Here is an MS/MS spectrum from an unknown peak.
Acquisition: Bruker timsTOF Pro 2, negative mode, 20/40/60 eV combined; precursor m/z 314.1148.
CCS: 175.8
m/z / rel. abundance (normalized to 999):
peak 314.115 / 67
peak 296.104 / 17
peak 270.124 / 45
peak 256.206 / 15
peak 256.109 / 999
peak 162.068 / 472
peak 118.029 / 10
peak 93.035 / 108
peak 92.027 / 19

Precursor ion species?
[M-H]-
Predicted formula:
C16H17N3O4
Give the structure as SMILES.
Cc1c(C2CC2)n[nH]c1NC(=O)c1cccc(OCC(=O)O)c1
Compound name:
2-{3-[(3-cyclopropyl-4-methyl-1H-pyrazol-5-yl)carbamoyl]phenoxy}acetic acid
